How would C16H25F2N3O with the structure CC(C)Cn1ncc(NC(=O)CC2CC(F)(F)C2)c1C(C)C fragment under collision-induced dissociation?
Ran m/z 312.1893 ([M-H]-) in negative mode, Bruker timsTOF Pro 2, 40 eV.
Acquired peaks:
0-5% at m/z 85.046 [C5H6F-] / 147.080 / 108.045 [C6H6NO-] / 133.039 [C7H5N2O-] / 272.181.
5-30% at m/z 215.107 [C12H13N3O-] / 272.175 [C16H22N3O-].
30-100% at m/z 150.067 [C7H8N3O-] / 65.041.
